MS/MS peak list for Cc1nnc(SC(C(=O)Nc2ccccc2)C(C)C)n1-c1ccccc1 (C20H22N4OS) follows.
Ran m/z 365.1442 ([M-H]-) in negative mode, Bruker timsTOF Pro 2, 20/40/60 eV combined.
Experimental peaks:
MAJOR [over 30%]	190.0445 [C9H8N3S-]; 249.1149
MODERATE [5 to 30%]	117.0464; 158.0723 [C9H8N3-]; 365.1451 [C20H21N4OS-]
Ion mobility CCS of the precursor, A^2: 185.8
